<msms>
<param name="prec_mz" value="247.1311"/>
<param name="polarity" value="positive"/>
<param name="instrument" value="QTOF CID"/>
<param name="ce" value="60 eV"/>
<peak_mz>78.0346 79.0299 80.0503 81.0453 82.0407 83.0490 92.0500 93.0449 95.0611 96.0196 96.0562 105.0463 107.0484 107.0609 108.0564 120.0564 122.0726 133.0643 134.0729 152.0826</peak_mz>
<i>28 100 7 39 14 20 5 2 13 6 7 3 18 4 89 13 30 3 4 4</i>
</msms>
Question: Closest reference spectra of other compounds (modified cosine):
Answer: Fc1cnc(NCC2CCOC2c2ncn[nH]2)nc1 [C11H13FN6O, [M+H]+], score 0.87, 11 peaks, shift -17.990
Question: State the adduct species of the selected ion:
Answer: [M+H]+
Question: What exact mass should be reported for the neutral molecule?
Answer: 246.1229
Question: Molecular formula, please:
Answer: C11H14N6O
Question: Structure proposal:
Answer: c1cnc(NCC2CCOC2c2ncn[nH]2)cn1
